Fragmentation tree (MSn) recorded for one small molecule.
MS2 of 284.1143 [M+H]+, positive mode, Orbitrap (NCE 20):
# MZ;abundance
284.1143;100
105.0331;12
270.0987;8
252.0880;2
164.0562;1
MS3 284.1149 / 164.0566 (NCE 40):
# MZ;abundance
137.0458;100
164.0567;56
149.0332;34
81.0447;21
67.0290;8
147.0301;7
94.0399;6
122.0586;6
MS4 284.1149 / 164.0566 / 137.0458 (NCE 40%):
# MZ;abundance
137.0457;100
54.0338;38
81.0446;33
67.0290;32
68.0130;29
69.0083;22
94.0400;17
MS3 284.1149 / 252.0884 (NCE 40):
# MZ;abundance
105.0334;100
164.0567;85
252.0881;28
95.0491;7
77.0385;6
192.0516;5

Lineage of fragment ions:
C14H14N5O2+, minus C8H8O gives C6H6N5O+, minus CHN gives C5H5N4O+
C14H14N5O2+, minus CH4O gives C13H10N5O+
formula	C14H13N5O2
smiles	COCc1ncc(-c2noc(-c3ccccc3)n2)c(N)n1
